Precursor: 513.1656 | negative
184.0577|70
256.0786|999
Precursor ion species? [2M-H]-. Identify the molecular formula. C12H13F2NO3. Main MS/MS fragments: 256.0786 C12H12F2NO3-; 184.0577 C9H8F2NO-. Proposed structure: CN(CCC(=O)O)C(=O)c1ccc(C(F)F)cc1. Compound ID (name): 3-{1-[4-(difluoromethyl)phenyl]-N-methylformamido}propanoic acid. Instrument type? Bruker timsTOF Pro 2. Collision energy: 20 eV. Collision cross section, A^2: 213.4.
